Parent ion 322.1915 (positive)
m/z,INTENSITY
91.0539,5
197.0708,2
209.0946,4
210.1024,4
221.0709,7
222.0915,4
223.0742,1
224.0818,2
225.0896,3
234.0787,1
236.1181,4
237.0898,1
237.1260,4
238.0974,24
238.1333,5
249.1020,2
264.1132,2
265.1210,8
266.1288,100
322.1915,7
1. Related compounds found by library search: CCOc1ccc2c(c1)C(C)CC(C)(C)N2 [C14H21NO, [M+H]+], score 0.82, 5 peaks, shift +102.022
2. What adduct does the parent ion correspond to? [M+H]+
3. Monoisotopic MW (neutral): 321.1841
4. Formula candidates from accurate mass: C20H23N3O (+0.3 ppm), C12H24F5N3O (+0.8 ppm), C10H21F2N9O (+1.6 ppm); 8 CHNOPSFCl formulas within 5 ppm
5. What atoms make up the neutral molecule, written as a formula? C20H23N3O
6. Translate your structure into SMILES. CCCCOc1ccc(-c2c(C#N)c(N)nc3c2CCCC3)cc1
7. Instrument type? Orbitrap ID-X
8. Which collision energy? NCE 60
